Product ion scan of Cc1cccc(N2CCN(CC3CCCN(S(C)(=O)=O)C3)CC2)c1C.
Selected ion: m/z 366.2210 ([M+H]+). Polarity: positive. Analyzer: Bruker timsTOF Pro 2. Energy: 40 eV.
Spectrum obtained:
WEAK (<5%): 364.2052
MEDIUM (5-30%): 96.0812; 98.0967; 122.0276; 133.0890; 160.1126; 176.0744; 188.1315; 203.1547
STRONG (>30%): 148.1125; 219.1167; 366.2219
CCS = 190.8
